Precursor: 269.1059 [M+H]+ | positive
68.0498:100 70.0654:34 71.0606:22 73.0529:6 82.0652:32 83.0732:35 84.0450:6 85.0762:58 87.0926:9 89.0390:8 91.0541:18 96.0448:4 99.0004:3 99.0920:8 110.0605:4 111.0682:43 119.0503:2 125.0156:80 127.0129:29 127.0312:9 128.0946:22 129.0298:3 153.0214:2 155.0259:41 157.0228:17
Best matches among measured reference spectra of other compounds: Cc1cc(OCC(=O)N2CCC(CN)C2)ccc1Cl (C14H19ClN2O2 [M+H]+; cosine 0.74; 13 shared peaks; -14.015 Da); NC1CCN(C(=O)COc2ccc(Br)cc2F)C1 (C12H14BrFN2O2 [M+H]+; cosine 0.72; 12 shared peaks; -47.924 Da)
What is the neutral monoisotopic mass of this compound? 268.0979
Formulas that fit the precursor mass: C8H14F2N4O4 (+1.2 ppm), C13H17ClN2O2 (+2.9 ppm), C19H12N2 (-5.3 ppm), C6H11F3N8O (-8.1 ppm), C10H21ClN2O2S (-9.7 ppm); 24 CHNOPSFCl formulas within 10 ppm
Deduce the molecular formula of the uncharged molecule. C13H17ClN2O2
Assign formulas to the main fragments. 125.0156 C7H6Cl+, 85.0762 C4H9N2+, 68.0498 C4H6N+
Substructure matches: amide, primary amine, benzene ring, pyrrolidine, aryl chloride
In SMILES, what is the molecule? Cc1cc(Cl)ccc1OCC(=O)N1CCC(N)C1
MS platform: Bruker timsTOF Pro 2
Which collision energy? 40 eV
CCS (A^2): 164.7
